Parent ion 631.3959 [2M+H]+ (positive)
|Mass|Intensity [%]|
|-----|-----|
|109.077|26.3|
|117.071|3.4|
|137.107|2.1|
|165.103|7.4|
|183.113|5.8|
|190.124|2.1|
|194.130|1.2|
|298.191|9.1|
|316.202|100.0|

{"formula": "C18H25N3O2", "fragments": "316.202 C18H26N3O2+, 298.191 C18H24N3O+, 165.103 C9H13N2O+, 117.071 C9H9+, 109.077 C6H9N2+", "smiles": "Cc1n[nH]c(C)c1CC(C)C(=O)NCC(O)Cc1ccccc1", "instrument": "Bruker timsTOF Pro 2", "collision_energy": "20/40/60 eV combined", "ccs": "243.1"}
